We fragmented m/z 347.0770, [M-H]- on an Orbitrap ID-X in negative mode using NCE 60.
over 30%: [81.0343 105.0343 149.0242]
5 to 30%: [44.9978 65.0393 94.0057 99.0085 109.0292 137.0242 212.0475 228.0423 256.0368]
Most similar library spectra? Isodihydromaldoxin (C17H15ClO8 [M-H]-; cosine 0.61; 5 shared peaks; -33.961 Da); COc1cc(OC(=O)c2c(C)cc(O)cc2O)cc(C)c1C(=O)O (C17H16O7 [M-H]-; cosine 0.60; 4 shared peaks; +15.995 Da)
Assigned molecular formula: C17H16O8
Key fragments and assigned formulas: 228.0423 C13H8O4-; 149.0242 C8H5O3-; 105.0343 C7H5O-
Compound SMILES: COC(=O)c1c(O)cc(C)cc1Oc1c(OC)cc(O)cc1C(=O)O
